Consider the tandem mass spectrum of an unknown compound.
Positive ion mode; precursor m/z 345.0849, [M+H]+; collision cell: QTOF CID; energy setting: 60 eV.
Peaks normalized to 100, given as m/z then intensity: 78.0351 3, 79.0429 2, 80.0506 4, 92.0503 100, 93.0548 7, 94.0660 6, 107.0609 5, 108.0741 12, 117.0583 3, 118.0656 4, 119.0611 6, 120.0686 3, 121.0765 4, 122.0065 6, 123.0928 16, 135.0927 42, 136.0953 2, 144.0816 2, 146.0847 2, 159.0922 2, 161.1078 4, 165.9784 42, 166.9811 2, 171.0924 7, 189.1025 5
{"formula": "C16H16N4OS2", "smiles": "N(C)(C)c1ncccc1CNC(=O)c1cnc(-c2ccsc2)s1", "name": "N-{[2-(dimethylamino)pyridin-3-yl]methyl}-2-(thiophen-3-yl)-1,3-thiazole-5-carboxamide"}
